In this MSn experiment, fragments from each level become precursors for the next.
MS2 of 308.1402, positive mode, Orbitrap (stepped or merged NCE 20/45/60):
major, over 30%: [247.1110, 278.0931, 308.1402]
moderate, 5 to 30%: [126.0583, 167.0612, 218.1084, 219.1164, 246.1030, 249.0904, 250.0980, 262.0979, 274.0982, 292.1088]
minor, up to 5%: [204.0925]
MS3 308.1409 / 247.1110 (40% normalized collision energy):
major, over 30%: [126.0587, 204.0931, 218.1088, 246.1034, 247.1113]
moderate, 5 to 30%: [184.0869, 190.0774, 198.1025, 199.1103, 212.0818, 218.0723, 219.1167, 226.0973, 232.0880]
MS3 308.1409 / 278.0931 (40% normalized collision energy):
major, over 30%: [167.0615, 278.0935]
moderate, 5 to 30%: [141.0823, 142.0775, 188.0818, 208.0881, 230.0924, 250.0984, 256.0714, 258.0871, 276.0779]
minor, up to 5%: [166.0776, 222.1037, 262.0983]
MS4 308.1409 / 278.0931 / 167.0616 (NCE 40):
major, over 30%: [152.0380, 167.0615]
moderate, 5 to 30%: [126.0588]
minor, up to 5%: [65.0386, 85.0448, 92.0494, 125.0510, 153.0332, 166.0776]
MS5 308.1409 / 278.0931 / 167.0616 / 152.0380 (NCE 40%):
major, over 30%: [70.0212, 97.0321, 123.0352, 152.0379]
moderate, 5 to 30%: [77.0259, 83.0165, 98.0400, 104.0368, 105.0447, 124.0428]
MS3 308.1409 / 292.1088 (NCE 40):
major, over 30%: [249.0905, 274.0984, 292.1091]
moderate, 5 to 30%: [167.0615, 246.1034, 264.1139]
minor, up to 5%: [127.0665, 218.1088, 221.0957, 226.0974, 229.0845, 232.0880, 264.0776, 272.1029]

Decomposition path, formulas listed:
C15H19FN3O3+, minus C2H5O2 gives C13H14FN3O+
C15H19FN3O3+, minus C2H6 gives C13H13FN3O3+
C15H19FN3O3+, minus CH4 gives C14H15FN3O3+
adduct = [M+H]+
formula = C15H18FN3O3
smiles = CCc1ncnc(Nc2cc(OC)c(OC)c(OC)c2)c1F
